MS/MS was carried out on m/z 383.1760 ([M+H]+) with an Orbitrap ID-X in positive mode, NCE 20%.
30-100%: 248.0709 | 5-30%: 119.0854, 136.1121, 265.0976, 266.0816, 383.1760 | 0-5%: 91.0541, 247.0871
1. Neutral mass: 382.1681
2. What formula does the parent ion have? C25H23N2O2+
3. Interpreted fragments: 265.0976 C16H13N2O2+, 248.0709 C16H10NO2+, 247.0871 C16H11N2O+, 136.1121 C9H14N+, 119.0854 C9H11+, 91.0541 C7H7+
4. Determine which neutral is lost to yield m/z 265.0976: C9H10
5. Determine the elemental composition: C25H22N2O2
6. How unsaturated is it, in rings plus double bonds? 16
7. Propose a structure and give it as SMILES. CCC(NC(=O)c1c(O)c(-c2ccccc2)nc2ccccc12)c1ccccc1
8. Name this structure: 3-hydroxy-2-phenyl-N-(1-phenylpropyl)quinoline-4-carboxamide
